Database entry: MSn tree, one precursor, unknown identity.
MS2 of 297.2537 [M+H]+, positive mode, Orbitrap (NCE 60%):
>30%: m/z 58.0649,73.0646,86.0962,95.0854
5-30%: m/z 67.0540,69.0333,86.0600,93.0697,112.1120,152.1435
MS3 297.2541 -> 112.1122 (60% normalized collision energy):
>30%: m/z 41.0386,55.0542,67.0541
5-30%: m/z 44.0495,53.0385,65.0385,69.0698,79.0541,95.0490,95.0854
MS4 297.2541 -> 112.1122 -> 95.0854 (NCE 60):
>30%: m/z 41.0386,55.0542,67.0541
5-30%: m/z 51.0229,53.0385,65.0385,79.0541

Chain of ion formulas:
C17H33N2O2+ -(C10H19NO2)-> C7H14N+ -(H3N)-> C7H11+
1. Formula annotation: C17H32N2O2
2. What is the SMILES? C1CCCCC1(CNC(=O)C(C)(C)OC)N1CCCCC1
